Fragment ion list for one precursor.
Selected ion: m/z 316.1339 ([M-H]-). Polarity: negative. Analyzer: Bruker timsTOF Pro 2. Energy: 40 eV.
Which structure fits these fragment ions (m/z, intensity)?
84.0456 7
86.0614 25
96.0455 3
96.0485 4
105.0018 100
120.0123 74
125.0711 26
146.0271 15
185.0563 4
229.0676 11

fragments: 125.0711 C6H9N2O-, 120.0123 C3H6NO2S-, 105.0018 C3H5O2S-
formula: C13H23N3O4S
smiles: O=C(NC1CCCN(S(=O)(=O)C2CC2)C1)N1CCOCC1
